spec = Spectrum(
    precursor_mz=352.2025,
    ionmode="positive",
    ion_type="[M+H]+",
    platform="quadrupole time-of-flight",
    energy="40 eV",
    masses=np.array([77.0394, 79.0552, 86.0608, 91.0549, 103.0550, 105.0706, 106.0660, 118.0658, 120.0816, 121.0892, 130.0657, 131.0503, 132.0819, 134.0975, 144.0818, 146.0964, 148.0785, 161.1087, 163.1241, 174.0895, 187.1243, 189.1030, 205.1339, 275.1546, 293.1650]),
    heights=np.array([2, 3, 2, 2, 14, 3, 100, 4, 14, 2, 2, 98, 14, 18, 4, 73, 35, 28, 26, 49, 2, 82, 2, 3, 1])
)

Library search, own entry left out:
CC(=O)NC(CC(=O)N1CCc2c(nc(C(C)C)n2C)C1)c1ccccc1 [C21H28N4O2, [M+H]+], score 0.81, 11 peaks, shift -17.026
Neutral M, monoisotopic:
351.1947
Formula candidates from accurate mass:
C16H28F3N3S (-1.1 ppm), C15H31Cl2N5 (-1.2 ppm), C21H25N3O2 (+1.6 ppm), C11H23F2N9O2 (+2.7 ppm), C20H30ClNO2 (-3.7 ppm); 34 CHNOPSFCl formulas within 10 ppm
Molecular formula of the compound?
C21H25N3O2
How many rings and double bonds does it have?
11
Structure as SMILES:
CC(=O)NC(CC(=O)N1CCN(C)c2ccccc2C1)c1ccccc1
